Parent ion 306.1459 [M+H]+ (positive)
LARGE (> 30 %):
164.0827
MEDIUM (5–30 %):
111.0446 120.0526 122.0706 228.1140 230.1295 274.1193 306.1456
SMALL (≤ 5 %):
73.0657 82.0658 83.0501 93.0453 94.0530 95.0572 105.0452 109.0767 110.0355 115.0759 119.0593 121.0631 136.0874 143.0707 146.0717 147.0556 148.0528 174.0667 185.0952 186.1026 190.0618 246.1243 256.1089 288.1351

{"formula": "C15H19N3O4", "smiles": "COC(=O)CCCCC(=O)Nc1cc(-c2ccc(C)o2)n[nH]1", "name": "methyl 5-{[3-(5-methylfuran-2-yl)-1H-pyrazol-5-yl]carbamoyl}pentanoate", "instrument": "Bruker timsTOF Pro 2", "collision_energy": "stepped 20/40/60 eV"}
